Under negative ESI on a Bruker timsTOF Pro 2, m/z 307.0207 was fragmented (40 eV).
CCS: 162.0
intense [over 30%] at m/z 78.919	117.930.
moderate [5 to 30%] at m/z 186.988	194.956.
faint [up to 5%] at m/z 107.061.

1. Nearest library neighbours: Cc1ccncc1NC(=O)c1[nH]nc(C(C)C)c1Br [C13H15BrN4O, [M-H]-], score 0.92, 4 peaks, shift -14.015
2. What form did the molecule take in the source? [M-H]-
3. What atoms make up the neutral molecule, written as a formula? C12H13BrN4O
4. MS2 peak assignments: 194.956 C7H4BrN2-, 186.988 C6H8BrN2-, 78.919 Br-
5. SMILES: CC(C)c1n[nH]c(C(=O)Nc2ccncc2)c1Br
